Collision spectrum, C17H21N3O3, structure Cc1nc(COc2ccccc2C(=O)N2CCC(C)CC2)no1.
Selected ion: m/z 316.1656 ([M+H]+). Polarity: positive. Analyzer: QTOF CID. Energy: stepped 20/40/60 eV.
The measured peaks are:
Intense (30-100%):
217.062 [C11H9N2O3+] 121.029 [C7H5O2+] 316.167 [C17H22N3O3+]
Moderate (5-30%):
175.051 [C9H7N2O2+] 93.034 [C6H5O+] 97.040 [C4H5N2O+]
Faint (0-5%):
92.026 218.118 [C13H16NO2+] 120.022 147.056 [C8H7N2O+]
